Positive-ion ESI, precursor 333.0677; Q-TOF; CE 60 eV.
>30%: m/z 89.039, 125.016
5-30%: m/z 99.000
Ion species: [M+H]+. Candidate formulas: C13H17ClN2O4S (+2.0 ppm), C10H19F2N2O2PS2 (+3.2 ppm), C11H20Cl2FN2O2P (-5.8 ppm), C10H21ClN2O4S2 (-8.1 ppm), C11H16F3O6P (-9.7 ppm); 102 CHNOPSFCl formulas within 10 ppm. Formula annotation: C13H17ClN2O4S. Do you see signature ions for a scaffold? 125.016 = chlorobenzyl. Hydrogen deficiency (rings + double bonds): 6. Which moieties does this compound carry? amide; methoxy; sulfonamide; benzene ring; pyrrolidine; aryl chloride. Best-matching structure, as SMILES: COC1CC(C(N)=O)N(S(=O)(=O)c2cccc(C)c2Cl)C1.
